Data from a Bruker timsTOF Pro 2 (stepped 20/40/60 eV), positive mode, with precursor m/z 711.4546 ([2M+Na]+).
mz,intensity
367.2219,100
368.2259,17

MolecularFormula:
C18H28N6O
Can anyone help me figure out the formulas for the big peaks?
367.2219 C18H28N6NaO+
